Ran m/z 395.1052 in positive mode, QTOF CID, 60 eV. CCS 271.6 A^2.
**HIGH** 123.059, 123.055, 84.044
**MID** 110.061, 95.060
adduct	[M+H]+
formula	C18H20Cl2N4O2
smiles	Cc1nn(C)cc1C(=O)N1CCCCC1C(=O)Nc1ccc(Cl)cc1Cl
